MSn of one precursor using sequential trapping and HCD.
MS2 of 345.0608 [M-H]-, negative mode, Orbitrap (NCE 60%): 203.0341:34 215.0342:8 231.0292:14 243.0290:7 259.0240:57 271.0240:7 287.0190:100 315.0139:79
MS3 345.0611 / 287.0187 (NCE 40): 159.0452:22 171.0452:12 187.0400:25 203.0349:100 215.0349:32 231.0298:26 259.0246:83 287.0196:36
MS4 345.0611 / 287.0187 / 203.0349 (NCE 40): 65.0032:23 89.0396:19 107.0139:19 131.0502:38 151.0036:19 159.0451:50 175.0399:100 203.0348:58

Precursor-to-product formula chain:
C17H13O8-, minus C3H6O gives C14H7O7-
- Formula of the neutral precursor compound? C17H14O8
- Compound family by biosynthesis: Shikimates and Phenylpropanoids / Flavonoids / Flavonols
- What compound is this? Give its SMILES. COc1cc(-c2oc3cc(O)cc(O)c3c(=O)c2O)cc(OC)c1O
- Identify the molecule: Syringetin
